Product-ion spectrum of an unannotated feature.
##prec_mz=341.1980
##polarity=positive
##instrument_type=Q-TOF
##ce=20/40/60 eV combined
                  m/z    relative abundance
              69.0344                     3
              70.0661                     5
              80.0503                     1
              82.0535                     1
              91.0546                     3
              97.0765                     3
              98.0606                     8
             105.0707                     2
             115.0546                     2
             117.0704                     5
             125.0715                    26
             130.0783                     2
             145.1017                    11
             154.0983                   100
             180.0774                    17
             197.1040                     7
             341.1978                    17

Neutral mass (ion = [M+H]+): 341.1980 - 1.0073 = 340.1907 Da.
37 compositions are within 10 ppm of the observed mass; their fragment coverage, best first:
C16H25FN4O3 -1.0 ppm, 95%
C19H24N4O2 +2.3 ppm, 95%
C16H28N4O2S -7.6 ppm, 95%
C12H21FN10O +6.9 ppm, 82%
Result: C19H24N4O2 (+2.3 ppm, RDBE 10). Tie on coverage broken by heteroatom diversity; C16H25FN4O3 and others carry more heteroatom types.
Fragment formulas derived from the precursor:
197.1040 C8H13N4O2+, loss of C11H12
180.0774 C8H10N3O2+, loss of C11H15N
154.0983 C7H12N3O+, loss of C12H13NO
145.1017 C11H13+, loss of C8H12N4O2
125.0715 C6H9N2O+, loss of C13H16N2O
117.0704 C9H9+, loss of C10H16N4O2
98.0606 C5H8NO+, loss of C14H17N3O
97.0765 C5H9N2+, loss of C14H16N2O2
70.0661 C4H8N+, loss of C15H17N3O2; pyrrolinium (proline/pyrrolidine immonium)
Cleavage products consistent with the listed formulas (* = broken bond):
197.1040 *NC(=O)N1CCC(c2nc(C)no2)C1
180.0774 *C(=O)N1CCC(c2nc(C)no2)C1
154.0983 *N1CCC(c2nc(C)no2)C1
145.1017 *C1CCc2ccccc2CC1
ID: Cc1noc(C2CCN(C(=O)NC3CCc4ccccc4CC3)C2)n1  FORMULA: C19H24N4O2
